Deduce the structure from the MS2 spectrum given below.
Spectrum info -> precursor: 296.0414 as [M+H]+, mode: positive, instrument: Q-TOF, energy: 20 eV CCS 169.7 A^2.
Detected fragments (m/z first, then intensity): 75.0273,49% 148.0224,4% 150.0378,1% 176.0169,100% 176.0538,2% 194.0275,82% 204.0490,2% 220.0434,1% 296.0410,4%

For [M+H]+ the neutral molecule weighs 296.0414 - 1.0073 = 295.0341.
Of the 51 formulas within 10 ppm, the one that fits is C13H13NO3S2 (+1.5 ppm, RDBE 8).
Fragment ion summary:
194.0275 C9H8NO2S+, loss of C4H6OS
176.0169 C9H6NOS+, loss of C4H8O2S
148.0224 C8H6NS+, loss of C5H8O3S
75.0273 C3H7S+, loss of C10H7NO3S
Fragment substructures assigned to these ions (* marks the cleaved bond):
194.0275 *Nc1ccc2sc(C(=O)O)cc2c1
148.0224 *Nc1ccc2sc(*)cc2c1
75.0273 *C(C)SC
Final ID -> CSC(C)C(=O)Nc1ccc2sc(C(=O)O)cc2c1 | C13H13NO3S2
